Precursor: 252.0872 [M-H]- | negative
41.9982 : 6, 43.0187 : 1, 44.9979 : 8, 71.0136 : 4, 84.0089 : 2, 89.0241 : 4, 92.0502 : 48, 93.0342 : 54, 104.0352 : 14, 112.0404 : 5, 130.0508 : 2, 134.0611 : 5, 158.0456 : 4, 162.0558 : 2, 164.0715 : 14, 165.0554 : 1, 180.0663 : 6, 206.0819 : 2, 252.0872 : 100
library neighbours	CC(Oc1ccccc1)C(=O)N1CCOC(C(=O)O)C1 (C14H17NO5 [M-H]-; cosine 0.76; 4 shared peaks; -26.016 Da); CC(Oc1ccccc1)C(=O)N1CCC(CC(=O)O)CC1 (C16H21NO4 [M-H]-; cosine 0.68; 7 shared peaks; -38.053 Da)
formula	C12H15NO5
fragments	164.0715 C9H10NO2-, 104.0352 C3H6NO3-, 93.0342 C6H5O-, 44.9979 CHO2-, 41.9982 CNO-
groups	carboxylic acid; amide; alcohol; benzene ring
smiles	OC(CNC(=O)C(C)Oc1ccccc1)C(=O)O
instrument	Orbitrap ID-X
collision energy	stepped or merged NCE 20/30/60
